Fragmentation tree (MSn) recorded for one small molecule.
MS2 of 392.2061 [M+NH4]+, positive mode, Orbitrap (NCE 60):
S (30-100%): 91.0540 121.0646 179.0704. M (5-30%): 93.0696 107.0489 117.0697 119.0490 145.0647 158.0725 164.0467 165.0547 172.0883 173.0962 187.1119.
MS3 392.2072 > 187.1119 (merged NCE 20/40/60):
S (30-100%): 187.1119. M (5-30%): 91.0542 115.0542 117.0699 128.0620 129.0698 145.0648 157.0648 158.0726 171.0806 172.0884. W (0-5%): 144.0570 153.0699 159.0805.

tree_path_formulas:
C21H30NO6+ -(C8H15NO5)-> C13H15O+
Q: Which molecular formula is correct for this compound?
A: C21H26O6
Q: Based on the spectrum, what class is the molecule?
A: Stilbenes
Q: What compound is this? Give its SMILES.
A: COc1cc(CCc2ccc(OCC(O)C(C)(C)O)cc2)cc2c1OCO2
